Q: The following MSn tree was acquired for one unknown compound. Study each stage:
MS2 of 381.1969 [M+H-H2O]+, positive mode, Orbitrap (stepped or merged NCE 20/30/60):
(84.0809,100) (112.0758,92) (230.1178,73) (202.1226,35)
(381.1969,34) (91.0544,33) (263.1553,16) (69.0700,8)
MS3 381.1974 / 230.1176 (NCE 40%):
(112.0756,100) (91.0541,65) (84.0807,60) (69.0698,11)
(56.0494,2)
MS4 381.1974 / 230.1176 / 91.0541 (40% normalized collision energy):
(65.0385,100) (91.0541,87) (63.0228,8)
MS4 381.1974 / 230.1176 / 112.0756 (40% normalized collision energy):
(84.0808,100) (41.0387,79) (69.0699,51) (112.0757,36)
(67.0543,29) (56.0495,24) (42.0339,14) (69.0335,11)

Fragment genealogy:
C23H26FN2O2+, minus C9H10FN gives C14H16NO2+, minus C7H9NO2 gives C7H7+
C23H26FN2O2+, minus C9H10FN gives C14H16NO2+, minus C8H6O gives C6H10NO+
Formula: C23H27FN2O3
Smiles: CC(O)(CNC(=O)C1CCCN(C(=O)Cc2ccccc2)C1)c1ccc(F)cc1
